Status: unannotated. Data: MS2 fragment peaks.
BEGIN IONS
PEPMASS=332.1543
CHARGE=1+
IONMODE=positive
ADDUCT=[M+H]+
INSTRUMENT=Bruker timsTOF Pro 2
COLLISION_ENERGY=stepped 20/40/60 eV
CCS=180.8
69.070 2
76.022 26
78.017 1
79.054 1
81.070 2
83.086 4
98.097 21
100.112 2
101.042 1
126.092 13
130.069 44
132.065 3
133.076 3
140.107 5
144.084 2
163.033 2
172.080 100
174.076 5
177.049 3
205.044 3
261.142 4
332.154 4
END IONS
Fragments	172.080 C8H14NOS+; 130.069 C6H12NS+; 76.022 C2H6NS+
Formula	C16H21N5OS
Rdbe	9
Smiles	Cc1cccc(-n2nnnc2SCC(=O)N2CCCCCC2)c1
